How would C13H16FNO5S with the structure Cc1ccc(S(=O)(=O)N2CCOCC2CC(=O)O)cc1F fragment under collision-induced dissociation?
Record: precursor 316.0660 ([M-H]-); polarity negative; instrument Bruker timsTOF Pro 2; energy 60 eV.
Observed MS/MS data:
78.974 3 HNO2S-
89.040 20 C7H5-
108.039 4 C7H5F-
109.046 100 C7H6F-
124.056 8
125.040 4
173.008 22 C7H6FO2S-
188.019 3 C7H7FNO2S-
Collision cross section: 168.5
